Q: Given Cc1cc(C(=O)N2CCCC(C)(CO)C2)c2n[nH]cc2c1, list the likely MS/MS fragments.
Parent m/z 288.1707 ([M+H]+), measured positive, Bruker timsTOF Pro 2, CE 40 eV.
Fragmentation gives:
big peaks, above 30% of base peak at m/z 159.056 [C9H7N2O+].
mid-size peaks, 5-30% at m/z 104.050 [C7H6N+]	131.061 [C8H7N2+].
small peaks, below 5% at m/z 77.040 [C6H5+].
Ion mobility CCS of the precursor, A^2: 166.7
